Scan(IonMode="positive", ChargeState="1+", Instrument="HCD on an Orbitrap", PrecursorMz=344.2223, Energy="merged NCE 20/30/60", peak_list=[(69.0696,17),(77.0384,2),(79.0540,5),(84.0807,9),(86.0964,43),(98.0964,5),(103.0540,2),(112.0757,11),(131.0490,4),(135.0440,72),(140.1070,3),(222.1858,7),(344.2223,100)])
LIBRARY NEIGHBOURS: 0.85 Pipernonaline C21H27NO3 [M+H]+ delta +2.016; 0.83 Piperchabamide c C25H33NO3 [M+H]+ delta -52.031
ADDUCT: [M+H]+
CANDIDATE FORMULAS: C13H31ClFN5O2 (0.0 ppm), C21H29NO3 (+0.8 ppm), C16H32F3NOS (-1.9 ppm); 12 CHNOPSFCl formulas within 5 ppm
FORMULA: C21H29NO3
NP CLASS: Alkaloids > Lysine alkaloids
NAME: Piperoleine B
SMILES: O=C(CCCCCCC=Cc1ccc2c(c1)OCO2)N1CCCCC1
